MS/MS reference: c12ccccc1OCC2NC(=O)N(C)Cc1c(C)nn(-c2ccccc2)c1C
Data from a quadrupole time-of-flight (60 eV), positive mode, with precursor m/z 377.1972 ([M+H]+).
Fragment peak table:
185.108 : 100 (C12H13N2+)
144.081 : 45
91.054 : 38 (C7H7+)
143.073 : 35
118.065 : 32 (C8H8N+)
158.097 : 25
170.084 : 21 (C11H10N2+)
169.077 : 18 (C11H9N2+)
168.080 : 15 (C12H10N+)
173.107 : 13 (C11H13N2+)
167.073 : 13 (C12H9N+)
115.054 : 11
128.050 : 10 (C9H6N+)
117.057 : 10 (C8H7N+)
77.039 : 10 (C6H5+)
119.049 : 10 (C8H7O+)
142.067 : 8 (C10H8N+)
130.065 : 8 (C9H8N+)
127.054 : 7
103.054 : 7 (C8H7+)
Collision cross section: 196.1
